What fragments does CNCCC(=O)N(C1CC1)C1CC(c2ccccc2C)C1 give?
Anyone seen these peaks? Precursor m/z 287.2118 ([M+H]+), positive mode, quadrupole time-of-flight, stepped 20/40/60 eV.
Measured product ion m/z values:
77.0388	4
79.0545	4
91.0544	15
103.0543	5
105.0702	44
115.0545	15
117.0700	23
127.0547	3
128.0624	9
129.0702	17
130.0779	29
143.0859	7
145.1016	100
202.1599	68
244.1707	20
256.1702	10
287.2125	55
